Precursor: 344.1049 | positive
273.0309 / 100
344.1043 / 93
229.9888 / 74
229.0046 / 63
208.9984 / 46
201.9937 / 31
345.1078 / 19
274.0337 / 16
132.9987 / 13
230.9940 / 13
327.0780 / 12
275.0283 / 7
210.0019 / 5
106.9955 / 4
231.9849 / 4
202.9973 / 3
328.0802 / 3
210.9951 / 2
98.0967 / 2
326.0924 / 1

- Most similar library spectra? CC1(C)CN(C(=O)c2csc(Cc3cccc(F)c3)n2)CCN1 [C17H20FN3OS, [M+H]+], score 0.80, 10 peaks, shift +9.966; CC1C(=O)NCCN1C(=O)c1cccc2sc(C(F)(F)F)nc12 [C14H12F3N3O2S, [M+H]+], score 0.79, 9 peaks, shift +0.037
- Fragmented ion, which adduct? [M+H]+
- Suggest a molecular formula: C15H16F3N3OS
- Label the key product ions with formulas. 273.0309 C11H8F3N2OS+; 229.9888 C9H3F3NOS+; 229.0046 C9H4F3N2S+; 208.9984 C9H3F2N2S+; 201.9937 C8H3F3NS+
- What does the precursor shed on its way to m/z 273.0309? C4H9N
- Contained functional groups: amide; secondary amine; benzene ring; piperazine; thiazole; trifluoromethyl
- Output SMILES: CC1(C)CN(C(=O)c2cccc3sc(C(F)(F)F)nc23)CCN1
- Which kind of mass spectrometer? Bruker timsTOF Pro 2
- Which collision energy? 20/40/60 eV combined
- Collision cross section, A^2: 166.9
